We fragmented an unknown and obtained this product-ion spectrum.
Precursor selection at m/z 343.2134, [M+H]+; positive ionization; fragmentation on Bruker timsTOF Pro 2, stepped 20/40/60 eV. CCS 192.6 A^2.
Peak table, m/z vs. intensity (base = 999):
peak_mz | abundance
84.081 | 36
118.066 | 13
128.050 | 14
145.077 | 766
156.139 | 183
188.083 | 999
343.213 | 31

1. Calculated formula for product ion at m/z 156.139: C9H18NO+
2. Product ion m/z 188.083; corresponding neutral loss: C9H17NO
3. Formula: C19H26N4O2
4. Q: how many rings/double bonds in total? 9
5. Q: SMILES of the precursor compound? Cn1c(CNC(=O)N2CCC(OCC3CC3)CC2)nc2ccccc21
6. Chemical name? 4-(cyclopropylmethoxy)-N-[(1-methyl-1H-1,3-benzodiazol-2-yl)methyl]piperidine-1-carboxamide
